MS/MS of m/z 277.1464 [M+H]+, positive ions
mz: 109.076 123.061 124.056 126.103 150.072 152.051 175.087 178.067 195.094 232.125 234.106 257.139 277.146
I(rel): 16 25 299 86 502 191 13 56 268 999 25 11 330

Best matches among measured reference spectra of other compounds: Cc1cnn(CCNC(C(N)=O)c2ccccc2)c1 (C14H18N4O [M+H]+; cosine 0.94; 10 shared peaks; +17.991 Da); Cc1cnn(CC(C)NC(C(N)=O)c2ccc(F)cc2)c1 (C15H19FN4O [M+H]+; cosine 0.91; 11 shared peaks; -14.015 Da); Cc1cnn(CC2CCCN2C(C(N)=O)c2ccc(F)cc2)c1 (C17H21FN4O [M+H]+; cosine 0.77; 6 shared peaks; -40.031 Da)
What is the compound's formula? C14H17FN4O
Top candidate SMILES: Cc1cnn(CCNC(C(N)=O)c2ccc(F)cc2)c1
MS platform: Bruker timsTOF Pro 2
CE: 20 eV
CCS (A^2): 162.3
